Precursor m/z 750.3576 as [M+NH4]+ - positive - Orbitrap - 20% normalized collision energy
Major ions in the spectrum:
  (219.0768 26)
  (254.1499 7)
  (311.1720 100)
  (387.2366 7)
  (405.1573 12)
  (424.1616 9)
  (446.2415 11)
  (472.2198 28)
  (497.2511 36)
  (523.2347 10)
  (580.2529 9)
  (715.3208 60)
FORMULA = C36H44N8O9
SMILES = CC(C)C1NC(=O)CNC(=O)C2CCCN2C(=O)C(Cc2c[nH]c3ccccc23)NC(=O)CNC(=O)C(C(O)c2ccc(O)cc2)NC(=O)CNC1=O
